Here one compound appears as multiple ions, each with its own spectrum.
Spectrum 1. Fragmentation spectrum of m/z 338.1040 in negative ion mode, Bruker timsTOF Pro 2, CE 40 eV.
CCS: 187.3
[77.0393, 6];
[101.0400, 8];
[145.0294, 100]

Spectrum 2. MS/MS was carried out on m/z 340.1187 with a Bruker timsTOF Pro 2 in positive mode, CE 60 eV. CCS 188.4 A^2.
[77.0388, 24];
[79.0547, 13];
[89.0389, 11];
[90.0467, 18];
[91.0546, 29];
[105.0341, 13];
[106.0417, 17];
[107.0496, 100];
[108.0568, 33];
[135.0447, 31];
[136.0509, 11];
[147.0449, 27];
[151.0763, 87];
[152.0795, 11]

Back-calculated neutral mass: 339.1113 from 338.1040 as [M-H]-; 339.1114 from 340.1187 as [M+H]+.
- Predicted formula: C19H17NO5
- Fragment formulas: from the [M-H]- precursor, 145.0294 C9H5O2-; 101.0400 C8H5-; 77.0393 C6H5-
- 2D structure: COc1ccc(CNC(=O)c2cc(=O)c3ccccc3o2)cc1OC
- Name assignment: N-[(3,4-dimethoxyphenyl)methyl]-4-oxo-4H-chromene-2-carboxamide
